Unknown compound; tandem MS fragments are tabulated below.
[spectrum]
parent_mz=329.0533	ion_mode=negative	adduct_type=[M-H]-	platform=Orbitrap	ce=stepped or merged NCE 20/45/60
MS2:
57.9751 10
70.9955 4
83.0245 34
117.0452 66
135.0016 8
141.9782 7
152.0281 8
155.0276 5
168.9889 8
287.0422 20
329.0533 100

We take [M-H]-, so the intact neutral weighs 329.0533 + 1.0073 = 330.0606 Da.
The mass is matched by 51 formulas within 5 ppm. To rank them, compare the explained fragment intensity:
C15H14N4OS2 -1.0 ppm, 100%
C10H17F2N2O4PS -2.7 ppm, 100%
C9H13F3N4O4S -1.2 ppm, 96%
Tie-break: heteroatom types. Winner C15H14N4OS2 (-1.0 ppm, RDBE 11); runner-up C10H17F2N2O4PS needs more element kinds.
Taking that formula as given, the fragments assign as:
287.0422 C13H11N4S2-, loss of ketene (C2H2O)
155.0276 C6H7N2OS-, loss of C9H6N2S
135.0016 C6H3N2S-, loss of C9H10N2OS
For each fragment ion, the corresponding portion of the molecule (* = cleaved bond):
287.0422 *Nc1nc(C)c(-c2csc(Nc3ccccc3)n2)s1
155.0276 *c1sc(NC(C)=O)nc1C
The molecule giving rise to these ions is CC(=O)Nc1nc(C)c(-c2csc(Nc3ccccc3)n2)s1 (C15H14N4OS2).
